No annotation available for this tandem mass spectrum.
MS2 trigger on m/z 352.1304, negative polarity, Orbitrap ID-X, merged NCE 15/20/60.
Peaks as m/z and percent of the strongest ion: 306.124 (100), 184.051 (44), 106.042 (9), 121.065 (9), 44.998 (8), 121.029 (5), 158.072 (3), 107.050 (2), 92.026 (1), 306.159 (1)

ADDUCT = [M+HCOO]-
FORMULA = C18H17N3O2
GROUPS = amide; methoxy; benzene ring; pyrazole
SMILES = O=C(Cc1cccc(OC)c1)Nc1ccc(-c2ccn[nH]2)cc1
